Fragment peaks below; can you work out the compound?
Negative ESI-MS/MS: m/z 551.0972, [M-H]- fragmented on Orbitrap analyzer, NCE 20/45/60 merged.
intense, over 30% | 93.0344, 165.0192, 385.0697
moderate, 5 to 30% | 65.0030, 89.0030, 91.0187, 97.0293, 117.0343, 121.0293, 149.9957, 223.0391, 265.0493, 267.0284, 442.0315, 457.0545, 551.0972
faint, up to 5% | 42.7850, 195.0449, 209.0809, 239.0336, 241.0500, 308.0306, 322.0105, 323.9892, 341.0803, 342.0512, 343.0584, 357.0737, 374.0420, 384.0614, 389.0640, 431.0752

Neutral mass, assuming [M-H]-: 551.0972 + 1.0073 = 552.1045 Da.
Note: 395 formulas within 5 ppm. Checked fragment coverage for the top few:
C25H21N4O9P -0.3 ppm, 100%
C32H21FO6S +0.3 ppm, 100%
C31H20O10 -2.1 ppm, 100%
Tied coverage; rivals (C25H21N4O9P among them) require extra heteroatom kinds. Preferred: C31H20O10, -2.1 ppm, RDBE 22.
Assign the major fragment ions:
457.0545 C25H13O9-, loss of C6H6O
385.0697 C23H13O6-, loss of C8H6O4
267.0284 C15H7O5-, loss of C16H12O5
265.0493 C16H9O4-, loss of C15H10O6
93.0344 C6H5O-, loss of C25H14O9
To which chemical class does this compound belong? Phenylpropanoids and polyketides > Flavonoids > Biflavonoids and polyflavonoids
These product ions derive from COc1cc(O)c2c(=O)c(-c3c(O)cc(O)c4c(=O)cc(-c5ccc(O)cc5)oc34)c(-c3ccc(O)cc3)oc2c1, molecular formula C31H20O10.
